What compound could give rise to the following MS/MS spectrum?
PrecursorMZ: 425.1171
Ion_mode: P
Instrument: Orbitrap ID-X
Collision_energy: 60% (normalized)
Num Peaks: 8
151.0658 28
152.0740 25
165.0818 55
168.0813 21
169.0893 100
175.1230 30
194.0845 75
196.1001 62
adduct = [M+H]+
formula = C19H21FN2O6S
rdbe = 10
smiles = CCOc1ccc(S(=O)(=O)Nc2cc(F)cc(N3CCOCC3)c2)cc1C(=O)O
